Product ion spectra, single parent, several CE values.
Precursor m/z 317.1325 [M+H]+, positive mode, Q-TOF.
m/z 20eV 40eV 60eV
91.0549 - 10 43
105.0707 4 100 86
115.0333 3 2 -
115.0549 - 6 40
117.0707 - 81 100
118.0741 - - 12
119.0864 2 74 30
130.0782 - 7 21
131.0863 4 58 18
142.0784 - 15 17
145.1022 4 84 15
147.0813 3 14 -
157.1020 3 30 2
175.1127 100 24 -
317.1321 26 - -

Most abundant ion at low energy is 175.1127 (C12H15O+); at high energy it is 117.0707 (C9H9+).
Formula: C17H20N2O2S
Smiles: Cc1ccc(C2(C(=O)NCc3nccs3)CCOCC2)cc1
Name: 4-(4-methylphenyl)-N-[(1,3-thiazol-2-yl)methyl]oxane-4-carboxamide
